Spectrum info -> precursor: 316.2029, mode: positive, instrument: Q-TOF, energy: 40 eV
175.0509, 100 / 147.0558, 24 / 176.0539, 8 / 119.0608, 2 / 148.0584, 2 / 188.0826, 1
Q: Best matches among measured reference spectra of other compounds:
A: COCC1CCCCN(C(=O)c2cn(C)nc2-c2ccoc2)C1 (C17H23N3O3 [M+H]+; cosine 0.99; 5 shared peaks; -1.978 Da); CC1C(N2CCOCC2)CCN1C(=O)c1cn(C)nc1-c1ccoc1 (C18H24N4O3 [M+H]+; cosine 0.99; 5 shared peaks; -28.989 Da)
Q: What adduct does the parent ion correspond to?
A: [M+H]+
Q: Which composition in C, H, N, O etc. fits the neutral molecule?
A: C18H25N3O2
Q: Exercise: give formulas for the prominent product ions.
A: 175.0509 C9H7N2O2+; 147.0558 C8H7N2O+
Q: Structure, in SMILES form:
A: CN(C(=O)c1cn(C)nc1-c1ccoc1)C1CCC(C)(C)CC1
Q: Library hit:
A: N-(4,4-dimethylcyclohexyl)-3-(furan-3-yl)-N,1-dimethyl-1H-pyrazole-4-carboxamide
